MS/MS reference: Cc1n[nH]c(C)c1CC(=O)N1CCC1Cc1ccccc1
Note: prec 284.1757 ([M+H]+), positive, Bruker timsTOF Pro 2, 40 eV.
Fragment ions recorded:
high (above 30% of base peak)	109.077
mid (5-30%)	91.055; 131.087; 166.098; 137.072
low (below 5%)	116.062; 129.071; 68.050; 69.058
